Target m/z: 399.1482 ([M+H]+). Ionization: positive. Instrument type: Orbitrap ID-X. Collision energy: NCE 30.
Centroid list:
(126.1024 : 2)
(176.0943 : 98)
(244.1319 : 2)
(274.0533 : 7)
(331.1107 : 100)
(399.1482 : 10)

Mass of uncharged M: 398.1413. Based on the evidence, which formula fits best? C20H22N4O3S. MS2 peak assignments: 331.1107 C17H19N2O3S+, 274.0533 C14H12NO3S+, 176.0943 C10H12N2O+. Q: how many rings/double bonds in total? 12. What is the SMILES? c1cccc(NS(=O)(=O)c2ccc(C)cc2)c1C(=O)NCCCn1ccnc1.
